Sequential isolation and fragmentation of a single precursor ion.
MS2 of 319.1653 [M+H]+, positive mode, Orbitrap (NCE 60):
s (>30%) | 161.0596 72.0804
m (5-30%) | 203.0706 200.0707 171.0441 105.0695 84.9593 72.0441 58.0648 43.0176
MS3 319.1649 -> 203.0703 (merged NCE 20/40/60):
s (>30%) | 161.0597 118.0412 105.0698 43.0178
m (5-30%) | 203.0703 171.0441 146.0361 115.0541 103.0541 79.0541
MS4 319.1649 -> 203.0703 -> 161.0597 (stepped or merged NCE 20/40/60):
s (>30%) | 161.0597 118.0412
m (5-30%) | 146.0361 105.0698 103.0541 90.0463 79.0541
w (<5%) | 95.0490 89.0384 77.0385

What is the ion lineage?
C17H23N2O4+ -(C5H12N2O)-> C12H11O3+ -(C2H2O)-> C10H9O2+
1. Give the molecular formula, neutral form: C17H22N2O4
2. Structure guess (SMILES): COc1ccccc1C1C(C(C)=O)=C(O)C(=O)N1CCN(C)C
3. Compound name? 4-acetyl-1-[2-(dimethylamino)ethyl]-3-hydroxy-5-(2-methoxyphenyl)-1,5-dihydro-2H-pyrrol-2-one
